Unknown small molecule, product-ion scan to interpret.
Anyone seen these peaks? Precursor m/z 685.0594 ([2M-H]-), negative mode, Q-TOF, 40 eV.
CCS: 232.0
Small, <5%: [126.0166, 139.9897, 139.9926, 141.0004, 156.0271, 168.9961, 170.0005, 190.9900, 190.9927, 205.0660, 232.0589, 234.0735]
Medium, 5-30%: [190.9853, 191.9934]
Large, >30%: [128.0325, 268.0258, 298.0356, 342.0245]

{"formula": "C14H11F2NO5S", "smiles": "COc1ccc(S(=O)(=O)Nc2ccc(F)c(F)c2)cc1C(=O)O", "name": "5-[(3,4-difluorophenyl)sulfamoyl]-2-methoxybenzoic acid"}
